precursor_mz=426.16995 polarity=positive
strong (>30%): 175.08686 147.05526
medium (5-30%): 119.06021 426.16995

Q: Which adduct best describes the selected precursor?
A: [M+H]+
Q: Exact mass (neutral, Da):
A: 425.1619
Q: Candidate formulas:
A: C11H27Cl2F2N9O2 (-1.4 ppm), C22H24ClN5O2 (+1.9 ppm), C21H32NO2PS2 (+3.4 ppm), C13H30Cl2FN5O5 (+4.4 ppm); 81 CHNOPSFCl formulas within 5 ppm
Q: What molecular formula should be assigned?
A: C22H24ClN5O2
Q: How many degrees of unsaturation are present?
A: 13
Q: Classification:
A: Organoheterocyclic compounds > Benzimidazoles
Q: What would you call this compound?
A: domperidone
Q: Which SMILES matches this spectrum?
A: O=c1[nH]c2ccccc2n1CCCN1CCC(n2c(=O)[nH]c3cc(Cl)ccc32)CC1
Q: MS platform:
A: Orbitrap ID-X
Q: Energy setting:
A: stepped or merged NCE 20/45/60
